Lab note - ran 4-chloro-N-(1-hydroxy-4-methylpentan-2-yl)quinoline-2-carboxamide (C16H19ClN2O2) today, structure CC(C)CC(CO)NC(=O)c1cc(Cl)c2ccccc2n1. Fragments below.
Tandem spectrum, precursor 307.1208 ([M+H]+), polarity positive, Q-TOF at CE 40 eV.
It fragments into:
high (30-100%): 162.0113 [C9H5ClN+]. mid (5-30%): 189.0220 [C10H6ClN2+] 190.0062 [C10H5ClNO+]. low (0-5%): 83.0861 [C6H11+].
